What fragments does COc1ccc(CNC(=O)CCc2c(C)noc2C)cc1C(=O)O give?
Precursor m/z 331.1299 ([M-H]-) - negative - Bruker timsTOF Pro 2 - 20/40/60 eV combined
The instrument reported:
strong (>30%): 120.0451 [C7H6NO-] 287.1412 [C16H19N2O3-]
medium (5-30%): 83.0497 106.0662 [C7H8N-] 124.0771 [C7H10NO-] 167.0842 [C8H11N2O2-]
weak (<5%): 148.0754 [C9H10NO-] 150.0546 163.0606 178.0849 257.1296 [C15H17N2O2-] 331.1315 [C17H19N2O5-]
